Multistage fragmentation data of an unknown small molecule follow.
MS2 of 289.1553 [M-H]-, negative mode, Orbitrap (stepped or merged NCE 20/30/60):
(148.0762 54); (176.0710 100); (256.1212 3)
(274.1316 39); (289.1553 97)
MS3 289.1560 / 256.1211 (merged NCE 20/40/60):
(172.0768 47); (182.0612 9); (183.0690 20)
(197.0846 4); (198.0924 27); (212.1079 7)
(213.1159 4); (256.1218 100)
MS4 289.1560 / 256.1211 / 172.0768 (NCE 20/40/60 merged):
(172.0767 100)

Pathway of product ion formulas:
C16H21N2O3-, minus CH5O gives C15H16N2O2-, minus C4H6NO gives C11H10NO-
1. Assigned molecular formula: C16H22N2O3
2. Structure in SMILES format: COc1cc(C)c(NC(=O)C2CCCC(=O)N2)c(C)c1C
